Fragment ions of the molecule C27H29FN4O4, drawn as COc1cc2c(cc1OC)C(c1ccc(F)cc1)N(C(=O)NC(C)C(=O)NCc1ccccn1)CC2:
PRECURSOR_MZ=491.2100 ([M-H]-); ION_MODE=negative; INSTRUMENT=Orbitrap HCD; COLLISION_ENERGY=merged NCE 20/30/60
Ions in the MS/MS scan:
204.077:100[C10H10N3O2-] 178.098:30[C9H12N3O-] 41.998:9[CNO-]
